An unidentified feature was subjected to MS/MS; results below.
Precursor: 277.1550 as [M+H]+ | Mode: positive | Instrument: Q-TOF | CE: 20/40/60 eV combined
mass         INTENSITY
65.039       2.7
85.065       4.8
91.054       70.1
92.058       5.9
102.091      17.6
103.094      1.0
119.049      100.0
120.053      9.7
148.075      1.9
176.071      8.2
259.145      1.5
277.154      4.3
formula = C15H20N2O3
smiles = Cc1ccccc1C(=O)NCC(=O)NC1CCCOC1
